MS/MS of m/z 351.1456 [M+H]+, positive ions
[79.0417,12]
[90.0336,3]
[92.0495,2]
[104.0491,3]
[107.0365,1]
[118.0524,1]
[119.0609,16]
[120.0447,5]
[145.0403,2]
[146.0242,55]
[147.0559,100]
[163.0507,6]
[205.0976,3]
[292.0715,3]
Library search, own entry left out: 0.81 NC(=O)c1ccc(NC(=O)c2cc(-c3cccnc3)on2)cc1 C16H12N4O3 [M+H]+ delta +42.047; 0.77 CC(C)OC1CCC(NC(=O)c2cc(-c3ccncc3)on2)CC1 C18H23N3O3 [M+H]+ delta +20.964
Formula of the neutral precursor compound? C19H18N4O3
Elucidated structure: O=C(NCCC)c1ccccc1NC(=O)c1cc(-c2ccncc2)on1
MS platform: Bruker timsTOF Pro 2
Collision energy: 40 eV
Collision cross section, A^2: 201.6
